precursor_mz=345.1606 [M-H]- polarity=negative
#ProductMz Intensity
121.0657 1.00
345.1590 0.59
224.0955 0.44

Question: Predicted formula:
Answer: C22H22N2O2
Question: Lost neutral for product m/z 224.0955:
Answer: C8H9O
Question: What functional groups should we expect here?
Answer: amide; benzene ring; pyridine
Question: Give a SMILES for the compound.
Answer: Cc1ccc(OCc2ccc(C(=O)NCc3cccnc3)cc2)cc1C
Question: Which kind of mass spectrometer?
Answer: Orbitrap ID-X
Question: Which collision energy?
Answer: stepped or merged NCE 20/30/60
